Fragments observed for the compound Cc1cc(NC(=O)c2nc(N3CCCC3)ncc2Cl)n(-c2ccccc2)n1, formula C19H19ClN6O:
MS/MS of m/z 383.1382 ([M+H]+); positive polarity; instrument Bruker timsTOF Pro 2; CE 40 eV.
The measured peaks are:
Strong (>30%) | 142.018 184.064 200.082
Medium (5-30%) | 182.049
Weak (<5%) | 131.062 159.056
